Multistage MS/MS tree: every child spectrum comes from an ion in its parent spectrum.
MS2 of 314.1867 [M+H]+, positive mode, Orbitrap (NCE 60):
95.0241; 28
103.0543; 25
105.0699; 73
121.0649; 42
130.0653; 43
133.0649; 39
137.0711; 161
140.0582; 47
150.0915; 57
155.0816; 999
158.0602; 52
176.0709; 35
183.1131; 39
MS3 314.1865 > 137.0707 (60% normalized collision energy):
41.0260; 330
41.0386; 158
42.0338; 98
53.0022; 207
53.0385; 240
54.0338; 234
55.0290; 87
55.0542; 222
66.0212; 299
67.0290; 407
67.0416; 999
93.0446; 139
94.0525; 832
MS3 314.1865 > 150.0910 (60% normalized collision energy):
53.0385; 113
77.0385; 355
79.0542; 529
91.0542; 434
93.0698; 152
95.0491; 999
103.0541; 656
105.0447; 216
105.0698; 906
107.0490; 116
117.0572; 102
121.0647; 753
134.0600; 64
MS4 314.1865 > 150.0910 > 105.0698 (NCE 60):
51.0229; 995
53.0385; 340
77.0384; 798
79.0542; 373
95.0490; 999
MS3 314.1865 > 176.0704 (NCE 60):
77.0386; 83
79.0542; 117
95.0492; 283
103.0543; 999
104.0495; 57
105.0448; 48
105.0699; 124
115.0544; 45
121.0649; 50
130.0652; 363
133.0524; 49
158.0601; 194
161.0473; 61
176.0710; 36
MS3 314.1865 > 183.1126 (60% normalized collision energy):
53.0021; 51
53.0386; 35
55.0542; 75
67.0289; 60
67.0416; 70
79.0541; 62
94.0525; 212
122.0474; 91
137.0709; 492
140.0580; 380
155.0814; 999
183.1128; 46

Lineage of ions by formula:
C18H24N3O2+ -(C11H15NO)-> C7H9N2O+
C18H24N3O2+ -(C9H12N2O)-> C9H12NO+ -(CH3NO)-> C8H9+
C18H24N3O2+ -(C8H14N2)-> C10H10NO2+
Molecular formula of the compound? C18H23N3O2
Molecular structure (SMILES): CCn1nc(C(C)C)cc1C(=O)N1CCc2ccc(O)cc2C1
